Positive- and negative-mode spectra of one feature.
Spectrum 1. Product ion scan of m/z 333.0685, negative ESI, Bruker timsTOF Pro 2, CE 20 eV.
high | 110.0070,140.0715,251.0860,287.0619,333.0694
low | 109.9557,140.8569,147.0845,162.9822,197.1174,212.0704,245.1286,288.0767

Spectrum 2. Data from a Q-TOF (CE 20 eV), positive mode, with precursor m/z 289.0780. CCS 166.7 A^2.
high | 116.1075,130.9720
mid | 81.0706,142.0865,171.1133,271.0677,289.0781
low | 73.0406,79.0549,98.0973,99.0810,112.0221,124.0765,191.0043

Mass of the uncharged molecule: 288.0703 from 333.0685 as [M+HCOO]-, 288.0707 from 289.0780 as [M+H]+.
{"formula": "C12H17ClN2O2S", "fragments": "from the [M+H]+ precursor, 171.1133 C8H15N2O2+; 142.0865 C7H12NO2+; 130.9720 C5H4ClS+; 116.1075 C6H14NO+; 81.0706 C6H9+", "smiles": "C(O)C1CCC(NC(=O)NCc2ccc(Cl)s2)C1", "name": "1-[(5-chlorothiophen-2-yl)methyl]-3-[(1S,3R)-3-(hydroxymethyl)cyclopentyl]urea"}
